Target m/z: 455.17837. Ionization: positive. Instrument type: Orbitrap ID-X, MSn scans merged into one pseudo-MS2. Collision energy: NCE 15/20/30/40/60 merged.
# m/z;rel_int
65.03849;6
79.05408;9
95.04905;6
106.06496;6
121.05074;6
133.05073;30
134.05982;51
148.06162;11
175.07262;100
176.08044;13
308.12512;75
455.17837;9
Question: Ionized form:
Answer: [M+H]+
Question: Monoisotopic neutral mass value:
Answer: 454.1713
Question: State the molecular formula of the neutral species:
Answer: C20H22N8O5
Question: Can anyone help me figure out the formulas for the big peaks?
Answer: 308.12512 C15H14N7O+; 176.08044 C7H8N6+; 175.07262 C7H7N6+; 148.06162 C6H6N5+; 134.05982 C8H8NO+
Question: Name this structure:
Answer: methotrexate
Question: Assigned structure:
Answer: CN(Cc1cnc2nc(N)nc(N)c2n1)c1ccc(C(=O)NC(CCC(=O)O)C(=O)O)cc1
